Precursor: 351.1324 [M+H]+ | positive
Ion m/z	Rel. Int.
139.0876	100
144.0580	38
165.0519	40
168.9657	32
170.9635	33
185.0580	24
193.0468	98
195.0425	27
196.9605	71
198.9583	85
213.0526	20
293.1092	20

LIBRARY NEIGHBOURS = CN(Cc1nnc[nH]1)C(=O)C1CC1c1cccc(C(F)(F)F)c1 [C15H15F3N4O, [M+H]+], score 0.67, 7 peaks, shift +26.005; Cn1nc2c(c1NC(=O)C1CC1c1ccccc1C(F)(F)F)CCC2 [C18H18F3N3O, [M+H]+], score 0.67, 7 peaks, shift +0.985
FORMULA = C18H17F3N2O2
SMILES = Cc1ccn(C)c(=O)c1NC(=O)C1CC1c1ccccc1C(F)(F)F
INSTRUMENT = Bruker timsTOF Pro 2
COLLISION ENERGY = 40 eV
CCS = 174.0
